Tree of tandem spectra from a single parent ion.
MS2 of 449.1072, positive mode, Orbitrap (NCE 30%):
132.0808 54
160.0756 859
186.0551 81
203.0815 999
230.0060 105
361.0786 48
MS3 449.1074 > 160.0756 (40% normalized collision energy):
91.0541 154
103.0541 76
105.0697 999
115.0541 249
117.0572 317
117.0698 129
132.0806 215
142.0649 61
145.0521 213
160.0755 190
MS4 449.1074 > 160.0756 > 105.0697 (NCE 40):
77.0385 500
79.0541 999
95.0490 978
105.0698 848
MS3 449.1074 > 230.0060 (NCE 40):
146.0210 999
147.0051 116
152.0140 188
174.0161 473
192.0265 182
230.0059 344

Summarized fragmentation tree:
C20H16F3N4O5+ -(C10H6F3N3O4)-> C10H10NO+ -(C2HNO)-> C8H9+
C20H16F3N4O5+ -(C11H13N3O2)-> C9H3F3NO3+
{"adduct": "[M+H]+", "formula": "C20H15F3N4O5", "smiles": "CC1(c2ccc(CNC(=O)c3cc4c(C(F)(F)F)cc(=O)[nH]c4o3)cc2)NC(=O)NC1=O"}
